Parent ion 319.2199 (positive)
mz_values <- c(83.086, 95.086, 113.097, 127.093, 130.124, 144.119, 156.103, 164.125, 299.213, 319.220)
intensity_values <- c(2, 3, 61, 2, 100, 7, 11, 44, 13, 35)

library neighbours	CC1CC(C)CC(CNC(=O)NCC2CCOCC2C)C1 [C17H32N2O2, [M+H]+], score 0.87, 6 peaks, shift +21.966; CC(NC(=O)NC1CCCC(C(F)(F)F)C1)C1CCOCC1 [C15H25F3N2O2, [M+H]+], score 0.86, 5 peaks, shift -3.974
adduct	[M+H]+
neutral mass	318.2119
formula	C16H28F2N2O2
smiles	CC1COCCC1CNC(=O)NC(C)C1CCC(F)(F)CC1
instrument	Bruker timsTOF Pro 2
collision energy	20 eV
ccs	177.4
